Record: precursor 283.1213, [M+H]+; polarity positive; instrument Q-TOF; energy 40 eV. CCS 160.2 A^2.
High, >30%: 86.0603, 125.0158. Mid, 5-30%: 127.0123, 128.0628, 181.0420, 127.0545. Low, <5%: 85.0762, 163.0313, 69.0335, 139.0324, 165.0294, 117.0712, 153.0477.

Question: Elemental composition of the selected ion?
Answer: C14H20ClN2O2+
Question: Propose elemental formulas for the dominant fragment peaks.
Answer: 181.0420 C10H10ClO+; 163.0313 C10H8Cl+; 128.0628 C10H8+; 127.0545 C10H7+; 125.0158 C7H6Cl+; 86.0603 C4H8NO+; 85.0762 C4H9N2+
Question: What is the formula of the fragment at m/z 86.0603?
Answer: C4H8NO+
Question: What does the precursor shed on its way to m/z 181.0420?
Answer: C4H10N2O
Question: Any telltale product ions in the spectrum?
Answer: 125.0158 = chlorobenzyl
Question: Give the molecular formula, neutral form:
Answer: C14H19ClN2O2
Question: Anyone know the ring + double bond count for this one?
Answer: 6
Question: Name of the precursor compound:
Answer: 4-[4-(4-chlorophenyl)butanamido]butanamide
Question: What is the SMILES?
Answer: NC(=O)CCCNC(=O)CCCc1ccc(Cl)cc1
